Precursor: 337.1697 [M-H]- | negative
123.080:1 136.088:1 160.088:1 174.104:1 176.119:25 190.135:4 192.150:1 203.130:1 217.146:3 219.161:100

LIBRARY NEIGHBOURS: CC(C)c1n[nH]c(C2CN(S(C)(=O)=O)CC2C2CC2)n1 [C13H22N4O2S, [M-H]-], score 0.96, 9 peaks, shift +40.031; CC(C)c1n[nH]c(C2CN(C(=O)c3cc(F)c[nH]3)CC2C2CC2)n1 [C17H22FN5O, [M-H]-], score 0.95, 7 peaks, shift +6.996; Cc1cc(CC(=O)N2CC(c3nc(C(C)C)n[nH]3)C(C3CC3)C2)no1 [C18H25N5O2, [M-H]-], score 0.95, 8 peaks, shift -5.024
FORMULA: C16H26N4O2S
SMILES: C(=C)CCS(=O)(=O)N1CC(c2nc(C(C)C)n[nH]2)C(C2CC2)C1
INSTRUMENT: Bruker timsTOF Pro 2
COLLISION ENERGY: 40 eV
CCS: 191.3
